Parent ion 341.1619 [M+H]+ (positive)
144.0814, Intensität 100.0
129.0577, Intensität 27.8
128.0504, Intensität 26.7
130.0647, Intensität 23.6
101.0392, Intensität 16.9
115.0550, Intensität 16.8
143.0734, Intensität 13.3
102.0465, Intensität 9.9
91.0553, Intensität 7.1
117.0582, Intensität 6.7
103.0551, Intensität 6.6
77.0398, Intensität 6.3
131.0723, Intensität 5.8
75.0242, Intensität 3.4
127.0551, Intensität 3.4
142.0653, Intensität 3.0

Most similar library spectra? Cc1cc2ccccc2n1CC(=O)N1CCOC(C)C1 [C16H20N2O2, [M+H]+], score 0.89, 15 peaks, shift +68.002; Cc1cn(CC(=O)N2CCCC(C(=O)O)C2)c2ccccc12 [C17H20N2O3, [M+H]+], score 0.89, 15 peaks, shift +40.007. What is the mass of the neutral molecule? 340.1535. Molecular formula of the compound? C18H20N4O3. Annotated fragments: 144.0814 C10H10N+, 129.0577 C9H7N+, 128.0504 C9H6N+. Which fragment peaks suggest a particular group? 77.0398 = phenyl. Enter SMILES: C#Cc1cccc(N(C)CC(=O)Nc2c(C(=O)OCC)cnn2C)c1. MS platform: Bruker timsTOF Pro 2. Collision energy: 60 eV. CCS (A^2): 183.2.
